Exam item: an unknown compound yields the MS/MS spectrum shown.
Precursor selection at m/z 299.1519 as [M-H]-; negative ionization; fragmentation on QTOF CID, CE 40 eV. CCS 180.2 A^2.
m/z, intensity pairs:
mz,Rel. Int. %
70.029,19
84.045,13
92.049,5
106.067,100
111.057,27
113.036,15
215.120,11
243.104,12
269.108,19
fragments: 269.108 C14H13N4O2-, 111.057 C5H7N2O-, 106.067 C7H8N-, 84.045 C4H6NO-, 70.029 C3H4NO-
formula: C16H20N4O2
smiles: C1CN(c2ccccc2)CC1NC(=O)Nc1c(C)noc1C
